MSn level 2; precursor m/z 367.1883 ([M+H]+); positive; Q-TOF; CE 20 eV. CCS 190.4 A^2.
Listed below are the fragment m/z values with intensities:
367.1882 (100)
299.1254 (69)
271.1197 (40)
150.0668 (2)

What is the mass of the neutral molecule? 366.1804. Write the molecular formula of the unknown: C19H22N6O2. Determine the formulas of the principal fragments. 299.1254 C14H15N6O2+. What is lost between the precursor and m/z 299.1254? C5H8. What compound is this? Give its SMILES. Cn1ccc(-c2noc(C3CCc4nnn(C5CCCC5)c4C3)n2)cc1=O.
